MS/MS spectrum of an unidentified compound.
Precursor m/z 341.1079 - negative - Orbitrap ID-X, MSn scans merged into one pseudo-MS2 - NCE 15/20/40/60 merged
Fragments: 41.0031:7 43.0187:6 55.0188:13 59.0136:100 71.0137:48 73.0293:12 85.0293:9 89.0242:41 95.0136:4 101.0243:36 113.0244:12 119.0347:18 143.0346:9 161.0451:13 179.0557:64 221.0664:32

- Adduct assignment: [M-H]-
- MolecularFormula: C12H22O11
- In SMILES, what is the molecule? C(OC1OC(CO)C(O)C(O)C1O)C1OC(O)(CO)C(O)C1O
